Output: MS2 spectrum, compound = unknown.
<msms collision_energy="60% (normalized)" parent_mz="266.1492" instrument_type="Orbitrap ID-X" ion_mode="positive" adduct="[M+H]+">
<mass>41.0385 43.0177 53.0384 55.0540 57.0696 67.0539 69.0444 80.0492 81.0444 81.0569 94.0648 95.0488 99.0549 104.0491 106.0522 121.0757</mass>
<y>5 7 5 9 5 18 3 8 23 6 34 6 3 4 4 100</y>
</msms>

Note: [M+H]+ assumed; M = 266.1492 - 1.0073 = 265.1419 Da.
Neutral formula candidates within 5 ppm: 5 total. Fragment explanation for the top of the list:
C7H20N7O2P +1.2 ppm, 55%
C11H21F2N3S -1.9 ppm, 48%
C13H19N3O3 -2.7 ppm, 100%
Best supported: C13H19N3O3, mass error -2.7 ppm, RDBE 6.
Fragment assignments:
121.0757 C7H9N2+, loss of C6H11NO3
94.0648 C6H8N+, loss of C7H12N2O3
81.0444 C4H5N2+, loss of C9H15NO3
80.0492 C5H6N+, loss of C8H14N2O3
67.0539 C5H7+, loss of C8H13N3O3
55.0540 C4H7+, loss of C9H13N3O3
43.0177 C2H3O+, loss of C11H17N3O2
Bond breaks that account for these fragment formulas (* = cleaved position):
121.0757 *C1CCCc2ccnn21
81.0444 *Cc1ccnn1*
The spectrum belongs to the C13H19N3O3 compound O=C(NOC1CCOCC1)C1CCCc2ccnn21.
Stereochemistry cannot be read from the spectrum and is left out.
